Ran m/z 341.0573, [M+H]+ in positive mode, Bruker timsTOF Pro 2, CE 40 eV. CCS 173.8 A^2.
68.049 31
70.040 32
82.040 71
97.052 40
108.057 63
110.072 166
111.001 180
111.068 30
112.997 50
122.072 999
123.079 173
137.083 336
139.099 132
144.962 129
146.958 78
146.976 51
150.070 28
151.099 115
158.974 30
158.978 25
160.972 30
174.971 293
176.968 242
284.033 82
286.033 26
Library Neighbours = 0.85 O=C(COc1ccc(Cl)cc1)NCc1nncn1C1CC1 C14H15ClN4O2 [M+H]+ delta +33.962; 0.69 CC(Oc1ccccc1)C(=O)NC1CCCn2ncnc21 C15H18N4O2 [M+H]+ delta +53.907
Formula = C14H14Cl2N4O2
Groups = amide; benzene ring; aryl chloride
Smiles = O=C(COc1cc(Cl)cc(Cl)c1)NCc1nncn1C1CC1
Name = N-[(4-cyclopropyl-4H-1,2,4-triazol-3-yl)methyl]-2-(3,5-dichlorophenoxy)acetamide
